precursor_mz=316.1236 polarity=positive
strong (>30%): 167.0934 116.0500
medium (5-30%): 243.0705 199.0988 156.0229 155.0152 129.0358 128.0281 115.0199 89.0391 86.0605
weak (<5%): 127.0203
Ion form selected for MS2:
[M+H]+
Give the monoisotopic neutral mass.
315.1154
Candidate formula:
C15H17N5OS
Formula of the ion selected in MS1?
C15H18N5OS+
Annotated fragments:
167.0934 C7H11N4O+; 156.0229 C5H6N3OS+; 155.0152 C5H5N3OS+; 116.0500 C8H6N+; 86.0605 C4H8NO+
What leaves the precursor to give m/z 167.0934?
C8H7NS
Elucidated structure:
Cc1nnc(SCc2ccccc2C#N)n1CC(=O)N(C)C
MS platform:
Bruker timsTOF Pro 2
Energy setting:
40 eV
Collision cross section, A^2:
169.9
